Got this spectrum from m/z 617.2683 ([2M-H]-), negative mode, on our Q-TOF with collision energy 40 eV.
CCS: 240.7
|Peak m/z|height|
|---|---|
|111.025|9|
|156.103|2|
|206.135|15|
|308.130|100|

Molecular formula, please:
C16H20FNO4
Which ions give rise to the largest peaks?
308.130 C16H19FNO4-, 206.135 C13H17FN-, 111.025 C6H4FO-
Double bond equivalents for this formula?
7
Q: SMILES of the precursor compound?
O=C(O)CC1CCCN(C(=O)COc2cccc(F)c2)CC1
